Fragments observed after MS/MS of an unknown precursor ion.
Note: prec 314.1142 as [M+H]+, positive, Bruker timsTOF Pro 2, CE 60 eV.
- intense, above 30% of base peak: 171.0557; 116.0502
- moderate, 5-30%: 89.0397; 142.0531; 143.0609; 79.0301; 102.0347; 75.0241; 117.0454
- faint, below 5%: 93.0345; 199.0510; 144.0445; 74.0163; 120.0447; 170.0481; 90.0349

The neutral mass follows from [M+H]+ as 314.1142 - 1.0073 = 313.1069 Da.
Elemental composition C16H15N3O4 (+2.1 ppm, RDBE 11), picked from 45 formulas within 10 ppm.
Can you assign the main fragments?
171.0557 C10H7N2O+, loss of C6H9NO3
143.0609 C9H7N2+, loss of C7H9NO4
142.0531 C9H6N2+, loss of C7H10NO4
116.0502 C8H6N+, loss of C8H10N2O4
102.0347 C7H4N+, loss of C9H12N2O4
89.0397 C7H5+, loss of C9H11N3O4
79.0301 C4H3N2+, loss of C12H13NO4
For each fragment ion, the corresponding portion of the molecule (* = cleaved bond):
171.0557 *c1cccc(Oc2cnccn2)c1
79.0301 *c1cnccn1
So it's O=C(O)C1CCCN1C(=O)c1cccc(Oc2cnccn2)c1, which fits C16H15N3O4.
